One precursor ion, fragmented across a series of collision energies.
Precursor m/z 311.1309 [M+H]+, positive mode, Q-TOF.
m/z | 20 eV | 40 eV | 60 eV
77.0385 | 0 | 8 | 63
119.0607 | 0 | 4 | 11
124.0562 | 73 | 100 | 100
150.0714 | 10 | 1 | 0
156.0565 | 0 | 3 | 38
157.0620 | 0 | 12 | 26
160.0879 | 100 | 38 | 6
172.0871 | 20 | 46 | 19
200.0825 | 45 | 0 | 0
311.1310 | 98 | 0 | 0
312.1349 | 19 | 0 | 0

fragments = 200.0825 C11H10N3O+; 172.0871 C10H10N3+; 150.0714 C9H9FN+; 124.0562 C7H7FN+; 119.0607 C7H7N2+; 77.0385 C6H5+
formula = C17H15FN4O
smiles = CN(c1ccc(C#N)cn1)C1CCN(c2ccccc2F)C1=O
